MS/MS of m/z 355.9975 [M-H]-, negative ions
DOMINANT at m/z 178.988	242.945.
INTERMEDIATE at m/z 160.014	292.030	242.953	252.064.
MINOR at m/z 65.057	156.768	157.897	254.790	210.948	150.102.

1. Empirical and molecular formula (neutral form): C12H11ClF3NO4S
2. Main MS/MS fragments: 242.953 C9H4ClO4S-, 178.988 C7H3ClF3-
3. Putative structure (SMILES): O=C(O)C1CCCN1S(=O)(=O)c1cc(C(F)(F)F)ccc1Cl
4. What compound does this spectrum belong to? (2S)-1-[2-chloro-5-(trifluoromethyl)benzenesulfonyl]pyrrolidine-2-carboxylic acid
5. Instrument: Bruker timsTOF Pro 2
6. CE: stepped 20/40/60 eV
7. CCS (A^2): 175.0
